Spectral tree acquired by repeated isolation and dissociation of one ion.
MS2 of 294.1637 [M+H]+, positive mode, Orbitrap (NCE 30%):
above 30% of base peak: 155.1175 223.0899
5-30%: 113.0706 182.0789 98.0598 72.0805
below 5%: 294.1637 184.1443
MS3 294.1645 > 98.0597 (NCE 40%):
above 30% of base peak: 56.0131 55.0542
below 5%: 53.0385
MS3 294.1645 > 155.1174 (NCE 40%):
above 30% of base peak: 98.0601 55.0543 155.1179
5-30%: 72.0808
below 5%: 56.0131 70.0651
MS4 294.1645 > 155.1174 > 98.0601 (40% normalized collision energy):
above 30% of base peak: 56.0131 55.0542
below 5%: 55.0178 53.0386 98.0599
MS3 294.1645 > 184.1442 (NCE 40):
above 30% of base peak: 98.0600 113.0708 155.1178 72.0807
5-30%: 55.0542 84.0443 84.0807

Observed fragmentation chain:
C15H24N3OS+ -(C10H16N2S)-> C5H8NO+
C15H24N3OS+ -(C7H9NS)-> C8H15N2O+ -(C3H7N)-> C5H8NO+
C15H24N3OS+ -(C6H6S)-> C9H18N3O+
1. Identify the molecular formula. C15H23N3OS
2. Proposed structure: CC(CNC(=O)N1CCCC1)N1CCc2sccc2C1
